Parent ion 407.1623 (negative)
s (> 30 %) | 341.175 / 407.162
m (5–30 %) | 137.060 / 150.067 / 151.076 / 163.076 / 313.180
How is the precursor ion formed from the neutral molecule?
[M+Cl]-
Empirical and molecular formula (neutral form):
C22H28O5
What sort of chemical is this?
Lipids and lipid-like molecules > Steroids and steroid derivatives > Hydroxysteroids
Write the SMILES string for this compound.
CC1CC2C3CCC4=CC(=O)C=CC4(C)C3C(=O)CC2(C)C1(O)C(=O)CO
Which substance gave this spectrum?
meprednisone
Instrument:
Orbitrap ID-X
Which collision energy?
NCE 20/30/60 merged
